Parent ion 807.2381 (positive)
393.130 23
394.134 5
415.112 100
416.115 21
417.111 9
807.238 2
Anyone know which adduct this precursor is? [2M+Na]+. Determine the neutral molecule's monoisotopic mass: 392.1228. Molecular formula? C19H24N2O3S2. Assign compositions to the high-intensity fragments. 415.112 C19H24N2NaO3S2+. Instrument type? Bruker timsTOF Pro 2. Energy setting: 20 eV. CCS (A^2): 271.4.
